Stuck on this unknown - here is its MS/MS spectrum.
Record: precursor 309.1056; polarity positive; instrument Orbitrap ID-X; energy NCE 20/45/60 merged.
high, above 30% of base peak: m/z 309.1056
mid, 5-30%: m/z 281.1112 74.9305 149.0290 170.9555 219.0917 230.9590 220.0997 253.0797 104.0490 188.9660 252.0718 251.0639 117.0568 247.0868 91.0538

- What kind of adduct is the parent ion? [M+H]+
- Theoretical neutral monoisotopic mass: 308.0983
- Precursor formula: C18H17N2OS+
- Note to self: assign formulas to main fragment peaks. 281.1112 C17H17N2S+, 253.0797 C15H13N2S+, 252.0718 C15H12N2S+, 251.0639 C15H11N2S+, 247.0868 C16H11N2O+, 220.0997 C15H12N2+, 219.0917 C15H11N2+
- Looking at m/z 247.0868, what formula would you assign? C16H11N2O+
- What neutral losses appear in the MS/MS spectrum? CO (carbon monoxide) to 281.1112
- Which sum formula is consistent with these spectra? C18H16N2OS
- Compute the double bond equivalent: 12
- Which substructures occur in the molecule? aldehyde; thioether; benzene ring; pyrazole
- Can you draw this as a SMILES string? CCSc1ccc(-c2nn(-c3ccccc3)cc2C=O)cc1
